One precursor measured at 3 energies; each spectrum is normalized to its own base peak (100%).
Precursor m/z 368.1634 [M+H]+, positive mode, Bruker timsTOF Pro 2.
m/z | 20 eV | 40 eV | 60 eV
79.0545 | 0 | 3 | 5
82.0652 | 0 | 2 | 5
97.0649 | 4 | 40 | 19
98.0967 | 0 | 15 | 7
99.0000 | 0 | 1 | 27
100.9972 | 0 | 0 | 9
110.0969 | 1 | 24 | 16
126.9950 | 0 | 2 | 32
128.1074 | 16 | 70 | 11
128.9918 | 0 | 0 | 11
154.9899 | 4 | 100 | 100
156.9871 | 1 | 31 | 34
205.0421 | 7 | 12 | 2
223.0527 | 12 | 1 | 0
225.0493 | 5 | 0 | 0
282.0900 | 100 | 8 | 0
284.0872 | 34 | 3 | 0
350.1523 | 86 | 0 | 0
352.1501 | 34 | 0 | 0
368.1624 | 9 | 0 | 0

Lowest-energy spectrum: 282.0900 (C14H17ClNO3+) on top. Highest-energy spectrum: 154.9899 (C7H4ClO2+) on top.
{"fragments": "350.1523 C19H25ClNO3+; 282.0900 C14H17ClNO3+; 223.0527 C12H12ClO2+; 205.0421 C12H10ClO+; 154.9899 C7H4ClO2+; 128.1074 C7H14NO+; 126.9950 C6H4ClO+; 110.0969 C7H12N+", "formula": "C19H26ClNO4", "smiles": "CN(CC1(O)CCOCC1)C(=O)c1cc(Cl)ccc1OC1CCCC1"}
